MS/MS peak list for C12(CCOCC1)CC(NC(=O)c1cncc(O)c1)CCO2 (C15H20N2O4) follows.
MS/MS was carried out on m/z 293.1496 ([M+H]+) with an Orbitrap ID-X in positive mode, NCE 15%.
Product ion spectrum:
293.150|100 195.077|9 139.050|5 56.049|2 125.096|2
